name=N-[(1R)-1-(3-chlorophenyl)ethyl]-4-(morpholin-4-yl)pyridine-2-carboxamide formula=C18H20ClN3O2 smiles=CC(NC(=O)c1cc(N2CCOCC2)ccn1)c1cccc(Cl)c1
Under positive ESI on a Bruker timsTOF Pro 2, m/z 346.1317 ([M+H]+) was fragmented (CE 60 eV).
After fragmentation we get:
LARGE (> 30 %): 77.039, 103.055, 163.087
MEDIUM (5–30 %): 92.050, 102.047, 119.061, 133.076, 135.092, 137.071, 139.031, 181.098
SMALL (≤ 5 %): 78.035, 80.050, 91.030, 93.046, 94.066, 106.066, 107.061, 134.084, 135.055
CCS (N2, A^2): 189.2
